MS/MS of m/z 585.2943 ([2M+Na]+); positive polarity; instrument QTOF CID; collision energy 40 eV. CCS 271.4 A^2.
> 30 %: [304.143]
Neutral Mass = 281.1528
Formula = C17H19N3O
Fragments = 304.143 C17H19N3NaO+
